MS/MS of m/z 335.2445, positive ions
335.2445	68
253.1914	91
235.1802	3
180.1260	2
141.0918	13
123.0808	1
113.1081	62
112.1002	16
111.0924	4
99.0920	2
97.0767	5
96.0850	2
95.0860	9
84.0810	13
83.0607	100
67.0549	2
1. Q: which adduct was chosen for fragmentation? [M+H]+
2. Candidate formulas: C18H30N4O2 (+1.0 ppm), C18H38OS2 (+2.4 ppm), C13H28F2N8 (-9.8 ppm); 14 CHNOPSFCl formulas within 10 ppm
3. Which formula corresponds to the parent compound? C18H30N4O2
4. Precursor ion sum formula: C18H31N4O2+
5. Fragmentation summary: 253.1914 C14H25N2O2+, 141.0918 C8H13O2+, 113.1081 C6H13N2+, 112.1002 C6H12N2+, 83.0607 C4H7N2+
6. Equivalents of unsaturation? 6
7. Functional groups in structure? amide, tertiary amine, piperazine, imidazole
8. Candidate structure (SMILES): CCC1CC(C(=O)N2CCN(CC)C(c3nccn3C)C2)CCO1
9. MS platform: Bruker timsTOF Pro 2
10. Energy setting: stepped 20/40/60 eV
11. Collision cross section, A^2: 180.9
